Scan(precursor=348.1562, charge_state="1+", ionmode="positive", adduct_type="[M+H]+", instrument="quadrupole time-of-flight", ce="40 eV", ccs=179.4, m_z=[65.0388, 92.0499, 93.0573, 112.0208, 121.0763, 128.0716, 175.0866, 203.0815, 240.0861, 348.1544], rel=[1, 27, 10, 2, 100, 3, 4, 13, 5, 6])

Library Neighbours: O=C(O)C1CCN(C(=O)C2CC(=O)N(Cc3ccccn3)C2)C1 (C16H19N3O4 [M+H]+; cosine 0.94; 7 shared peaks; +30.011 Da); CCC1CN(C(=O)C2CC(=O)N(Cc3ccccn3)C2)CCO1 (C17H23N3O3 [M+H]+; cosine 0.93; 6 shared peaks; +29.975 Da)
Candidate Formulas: C17H21N3O5 (+2.3 ppm), C13H25F3NO4P (+4.6 ppm), C9H26ClN7O3S (-4.9 ppm), C9H24Cl2FN9 (-7.6 ppm); 60 CHNOPSFCl formulas within 10 ppm
Formula: C17H21N3O5
Groups: carboxylic acid; amide; lactam; pyridine; morpholine
Smiles: N1(Cc2ccccn2)CC(C(=O)N2CCOC(CC(=O)O)C2)CC1=O
Name: 2-(4-{5-oxo-1-[(pyridin-2-yl)methyl]pyrrolidine-3-carbonyl}morpholin-2-yl)acetic acid
